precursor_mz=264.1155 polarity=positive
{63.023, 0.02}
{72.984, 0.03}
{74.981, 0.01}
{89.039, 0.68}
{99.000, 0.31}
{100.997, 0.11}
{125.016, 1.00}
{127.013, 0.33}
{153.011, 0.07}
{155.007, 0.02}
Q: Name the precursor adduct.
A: [M+H-H2O]+
Q: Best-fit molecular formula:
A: C15H20ClNO2
Q: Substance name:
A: 2-[1-(3-chloro-5-methylbenzoyl)pyrrolidin-2-yl]propan-2-ol
Q: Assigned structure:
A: Cc1cc(Cl)cc(C(=O)N2CCCC2C(C)(C)O)c1
Q: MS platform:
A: Bruker timsTOF Pro 2
Q: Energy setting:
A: 60 eV
Q: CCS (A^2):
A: 161.6
